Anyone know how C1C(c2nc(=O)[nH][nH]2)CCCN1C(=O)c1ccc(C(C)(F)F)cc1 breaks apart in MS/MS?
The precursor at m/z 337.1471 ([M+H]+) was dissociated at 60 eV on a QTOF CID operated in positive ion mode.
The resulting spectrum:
169.0483 (45); 149.0399 (10) = C9H6FO+; 141.0515 (100) = C8H7F2+; 129.0452 (5); 121.0454 (40); 101.0389 (70) = C8H5+; 95.0286 (2); 91.0546 (23); 75.0227 (9) = C6H3+
CCS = 181.1
